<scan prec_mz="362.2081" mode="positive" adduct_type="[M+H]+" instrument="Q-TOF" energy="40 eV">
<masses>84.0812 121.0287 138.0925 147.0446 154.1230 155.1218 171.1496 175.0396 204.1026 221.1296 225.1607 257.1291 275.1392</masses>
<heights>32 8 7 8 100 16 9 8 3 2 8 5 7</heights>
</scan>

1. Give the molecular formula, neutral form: C19H27N3O4
2. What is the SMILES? CCCC(=O)NC1CCCN(C(=O)CCOc2ccccc2C(N)=O)C1
